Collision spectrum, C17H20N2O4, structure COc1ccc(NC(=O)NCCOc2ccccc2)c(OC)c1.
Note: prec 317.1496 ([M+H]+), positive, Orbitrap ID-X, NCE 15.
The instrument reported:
strong (>30%): 138.0914 154.0862
medium (5-30%): 317.1498 44.0495
weak (<5%): 223.1082
